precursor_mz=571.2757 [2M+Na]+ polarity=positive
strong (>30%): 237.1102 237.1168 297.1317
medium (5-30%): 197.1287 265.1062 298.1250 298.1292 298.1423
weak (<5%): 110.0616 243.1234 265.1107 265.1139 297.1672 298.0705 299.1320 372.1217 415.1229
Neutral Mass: 274.1430
Formula: C14H18N4O2
Precursor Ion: C28H36N8NaO4+
Fragments: 297.1317 C14H18N4NaO2+, 265.1062 C13H14N4NaO+, 243.1234 C13H15N4O+
Rdbe: 8
Groups: amide, methoxy, benzene ring
Smiles: COC(C(=O)Nc1nnc(C(C)C)[nH]1)c1ccccc1
Name: 2-methoxy-2-phenyl-N-[5-(propan-2-yl)-4H-1,2,4-triazol-3-yl]acetamide
Instrument: Bruker timsTOF Pro 2
Collision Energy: 60 eV
Ccs: 238.7
